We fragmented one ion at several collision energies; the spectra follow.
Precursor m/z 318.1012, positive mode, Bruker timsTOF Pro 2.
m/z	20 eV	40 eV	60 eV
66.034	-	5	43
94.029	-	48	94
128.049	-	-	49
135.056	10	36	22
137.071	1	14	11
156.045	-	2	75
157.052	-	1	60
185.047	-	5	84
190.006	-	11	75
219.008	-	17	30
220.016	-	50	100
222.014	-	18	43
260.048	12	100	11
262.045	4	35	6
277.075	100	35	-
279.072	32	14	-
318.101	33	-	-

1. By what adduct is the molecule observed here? [M+H]+
2. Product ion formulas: 190.006 C10H5ClNO+, 156.045 C10H6NO+, 137.071 C7H9N2O+, 135.056 C7H7N2O+, 128.049 C9H6N+, 66.034 C4H4N+
3. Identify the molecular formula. C16H16ClN3O2
4. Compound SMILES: c1(C(=O)N2CC(C)Oc3c(Cl)cccc32)cnc(C)nc1C
